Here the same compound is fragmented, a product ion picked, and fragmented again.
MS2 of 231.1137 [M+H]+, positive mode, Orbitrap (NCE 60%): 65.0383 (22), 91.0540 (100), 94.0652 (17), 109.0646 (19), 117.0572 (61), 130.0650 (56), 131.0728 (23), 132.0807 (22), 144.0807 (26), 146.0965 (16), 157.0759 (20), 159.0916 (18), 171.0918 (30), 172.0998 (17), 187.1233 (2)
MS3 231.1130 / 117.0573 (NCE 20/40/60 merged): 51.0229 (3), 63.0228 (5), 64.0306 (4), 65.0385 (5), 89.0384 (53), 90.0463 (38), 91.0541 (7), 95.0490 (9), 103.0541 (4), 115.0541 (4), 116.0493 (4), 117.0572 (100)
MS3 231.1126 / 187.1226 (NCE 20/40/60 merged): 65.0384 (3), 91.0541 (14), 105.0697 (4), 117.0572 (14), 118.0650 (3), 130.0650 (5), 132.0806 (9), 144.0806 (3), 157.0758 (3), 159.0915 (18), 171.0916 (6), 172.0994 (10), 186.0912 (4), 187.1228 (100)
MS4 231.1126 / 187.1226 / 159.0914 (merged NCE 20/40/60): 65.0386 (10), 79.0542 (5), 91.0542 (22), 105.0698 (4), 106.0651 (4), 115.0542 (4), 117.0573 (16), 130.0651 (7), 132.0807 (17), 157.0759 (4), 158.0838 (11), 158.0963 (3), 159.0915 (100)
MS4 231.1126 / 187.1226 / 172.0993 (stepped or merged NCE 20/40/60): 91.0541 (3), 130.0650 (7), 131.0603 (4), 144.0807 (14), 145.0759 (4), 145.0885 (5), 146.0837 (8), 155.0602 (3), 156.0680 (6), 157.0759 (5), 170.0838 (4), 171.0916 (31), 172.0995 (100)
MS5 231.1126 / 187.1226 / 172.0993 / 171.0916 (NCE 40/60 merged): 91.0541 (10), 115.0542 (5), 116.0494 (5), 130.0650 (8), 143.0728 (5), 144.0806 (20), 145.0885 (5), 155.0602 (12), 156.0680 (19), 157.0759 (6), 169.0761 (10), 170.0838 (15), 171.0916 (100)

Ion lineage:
C13H15N2O2+, minus CO2 gives C12H15N2+, minus C2H4 gives C10H11N2+
C13H15N2O2+, minus CO2 gives C12H15N2+, minus CH3 gives C11H12N2+, minus H gives C11H11N2+
Empirical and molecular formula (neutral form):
C13H14N2O2
Structure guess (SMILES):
c1cc(C)ccc1-n1ncc(C(=O)O)c1CC
Name:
5-ethyl-1-(4-methylphenyl)-1H-pyrazole-4-carboxylic acid
